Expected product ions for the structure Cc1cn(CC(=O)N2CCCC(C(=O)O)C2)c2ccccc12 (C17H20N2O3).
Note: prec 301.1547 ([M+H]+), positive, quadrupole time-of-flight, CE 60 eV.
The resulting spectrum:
144.0811	100
143.0731	47
115.0546	20
128.0511	18
130.0653	15
91.0549	15
127.0549	11
117.0700	9
103.0548	7
77.0390	7
142.0646	5
117.0579	4
101.0396	2
CCS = 169.1
